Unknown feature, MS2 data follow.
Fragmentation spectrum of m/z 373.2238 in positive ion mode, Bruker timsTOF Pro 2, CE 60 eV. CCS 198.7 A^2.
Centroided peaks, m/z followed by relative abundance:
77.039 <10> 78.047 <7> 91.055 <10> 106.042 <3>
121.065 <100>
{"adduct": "[M+H]+", "formula": "C20H28N4O3", "smiles": "COc1ccc(Cn2ccc(NC(=O)N3CC(C)(C)OC(C)(C)C3)n2)cc1"}
